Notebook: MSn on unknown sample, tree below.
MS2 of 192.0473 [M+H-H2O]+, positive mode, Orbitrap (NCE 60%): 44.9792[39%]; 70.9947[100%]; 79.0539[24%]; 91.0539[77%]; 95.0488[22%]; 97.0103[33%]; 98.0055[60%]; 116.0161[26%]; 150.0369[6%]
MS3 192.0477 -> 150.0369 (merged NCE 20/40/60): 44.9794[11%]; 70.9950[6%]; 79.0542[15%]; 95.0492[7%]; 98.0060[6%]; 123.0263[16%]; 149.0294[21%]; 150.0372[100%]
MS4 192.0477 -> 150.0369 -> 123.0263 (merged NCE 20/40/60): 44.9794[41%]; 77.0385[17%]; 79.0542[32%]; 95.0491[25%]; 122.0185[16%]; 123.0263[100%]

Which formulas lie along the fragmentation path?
C10H10NOS+ -(C2H2O)-> C8H8NS+ -(CHN)-> C7H7S+
FORMULA	C10H11NO2S
SMILES	O=C(O)C1C2CCC1(c1cscn1)C2
